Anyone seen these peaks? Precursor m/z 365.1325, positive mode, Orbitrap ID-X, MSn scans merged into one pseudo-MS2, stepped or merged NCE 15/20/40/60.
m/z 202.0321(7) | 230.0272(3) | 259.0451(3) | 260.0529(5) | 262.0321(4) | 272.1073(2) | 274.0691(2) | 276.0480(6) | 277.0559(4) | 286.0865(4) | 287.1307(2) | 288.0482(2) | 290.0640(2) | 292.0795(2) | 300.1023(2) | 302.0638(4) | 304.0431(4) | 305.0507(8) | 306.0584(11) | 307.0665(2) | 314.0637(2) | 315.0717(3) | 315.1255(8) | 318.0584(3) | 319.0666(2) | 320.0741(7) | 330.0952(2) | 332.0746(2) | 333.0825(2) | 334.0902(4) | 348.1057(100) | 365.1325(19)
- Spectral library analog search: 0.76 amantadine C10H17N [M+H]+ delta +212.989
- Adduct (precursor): [M+H]+
- Give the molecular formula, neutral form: C21H20N2O2S
- Major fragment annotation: 348.1057 C21H18NO2S+, 320.0741 C19H14NO2S+, 306.0584 C18H12NO2S+, 305.0507 C18H11NO2S+, 202.0321 C11H8NOS+
- Please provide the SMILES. C(N)C(C)c1ccc(-c2c(O)cc(C)c3[nH]c(=O)c4sccc4c23)cc1
